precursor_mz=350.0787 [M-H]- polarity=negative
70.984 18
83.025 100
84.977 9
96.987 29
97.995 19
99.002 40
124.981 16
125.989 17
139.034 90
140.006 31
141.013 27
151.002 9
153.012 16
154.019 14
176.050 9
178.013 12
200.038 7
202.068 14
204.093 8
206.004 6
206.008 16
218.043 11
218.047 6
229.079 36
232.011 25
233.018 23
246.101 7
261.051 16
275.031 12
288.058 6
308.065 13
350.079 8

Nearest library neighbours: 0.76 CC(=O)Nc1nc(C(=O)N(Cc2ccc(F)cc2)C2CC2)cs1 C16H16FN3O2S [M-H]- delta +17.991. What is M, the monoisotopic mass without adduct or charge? 351.0853. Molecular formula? C16H15F2N3O2S. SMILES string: CC(=O)Nc1nc(C(=O)N(Cc2ccc(F)cc2F)C2CC2)cs1. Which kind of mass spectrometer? Bruker timsTOF Pro 2. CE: 40 eV. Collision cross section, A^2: 180.6.
